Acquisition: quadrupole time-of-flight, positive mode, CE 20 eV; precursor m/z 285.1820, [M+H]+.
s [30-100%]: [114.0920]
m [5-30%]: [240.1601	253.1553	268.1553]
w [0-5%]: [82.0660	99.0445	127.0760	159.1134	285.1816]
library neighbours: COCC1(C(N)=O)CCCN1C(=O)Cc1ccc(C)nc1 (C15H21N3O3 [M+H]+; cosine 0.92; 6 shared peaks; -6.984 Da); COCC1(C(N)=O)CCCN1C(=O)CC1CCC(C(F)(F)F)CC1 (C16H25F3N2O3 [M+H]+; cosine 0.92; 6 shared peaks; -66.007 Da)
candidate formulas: C14H24N2O4 (+3.9 ppm), C12H26F2N2OS (+4.7 ppm), C8H25N6O3P (+7.6 ppm); 12 CHNOPSFCl formulas within 10 ppm
formula: C14H24N2O4
neutral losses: CH4O (methanol) to 253.1553; CH3NO (formamide (or NH3 + CO)) to 240.1601
rdbe: 4
smiles: C1C(OCC)CC1C(=O)N1CCCC1(COC)C(N)=O
